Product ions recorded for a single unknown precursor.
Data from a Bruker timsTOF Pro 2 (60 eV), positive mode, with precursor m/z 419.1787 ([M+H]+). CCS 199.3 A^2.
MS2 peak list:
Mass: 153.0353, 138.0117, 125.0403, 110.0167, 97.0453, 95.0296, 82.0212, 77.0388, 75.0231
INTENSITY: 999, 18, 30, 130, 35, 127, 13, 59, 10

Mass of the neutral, [M+H]+ basis: 419.1787 - 1.0073 = 418.1714 Da
Of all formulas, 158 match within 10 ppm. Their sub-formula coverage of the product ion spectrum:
C19H25F3N2O5 -0.3 ppm, 100%
C24H28ClFO3 +0.8 ppm, 100%
C22H24F2N2O4 +2.4 ppm, 100%
Coverage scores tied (C22H24F2N2O4, C19H25F3N2O5); formula set to C22H24F2N2O4 (+2.4 ppm, RDBE 11).
Observed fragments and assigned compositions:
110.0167 C6H3FO+, loss of C16H22FN2O3
97.0453 C6H6F+, loss of C16H19FN2O4
95.0296 C6H4F+, loss of C16H21FN2O4
77.0388 C6H5+, loss of C16H20F2N2O4; phenyl
Our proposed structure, COc1ccc(C(=O)N2CC(C)N(C(=O)c3ccc(OC)cc3F)C(C)C2)c(F)c1, matches the formula C22H24F2N2O4.
